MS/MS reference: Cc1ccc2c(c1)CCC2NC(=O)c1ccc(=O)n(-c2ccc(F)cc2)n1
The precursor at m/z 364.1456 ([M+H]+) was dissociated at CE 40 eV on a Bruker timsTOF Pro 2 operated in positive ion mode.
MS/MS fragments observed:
>30%: 131.086. 5-30%: 95.030 123.036 133.045 189.047 191.062 217.041 234.068.
